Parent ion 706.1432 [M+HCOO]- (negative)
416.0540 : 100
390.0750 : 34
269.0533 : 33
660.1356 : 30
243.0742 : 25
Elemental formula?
C32H23ClF3N7O4
What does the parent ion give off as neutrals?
CH2O2 (formic acid from the adduct) to 660.1356
Deduced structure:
O=C(Nc1cccc(-c2nc(-c3ccc(NC(=O)c4cccnc4)cc3Cl)no2)c1)Nc1ccc(NC(=O)C2CC2)c(C(F)(F)F)c1
Which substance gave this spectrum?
EGFR-IN-8
Instrument:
Orbitrap ID-X
CE:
NCE 15%
